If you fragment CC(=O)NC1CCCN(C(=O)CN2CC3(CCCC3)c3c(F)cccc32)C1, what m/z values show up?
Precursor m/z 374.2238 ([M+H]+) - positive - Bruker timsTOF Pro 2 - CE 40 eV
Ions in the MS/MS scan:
high [over 30%]: 204.1193 [C13H15FN+]
mid [5 to 30%]: 136.0566 [C8H7FN+] / 148.0566 [C9H7FN+]
low [up to 5%]: 124.0561 [C7H7FN+] / 162.0720 [C10H9FN+]
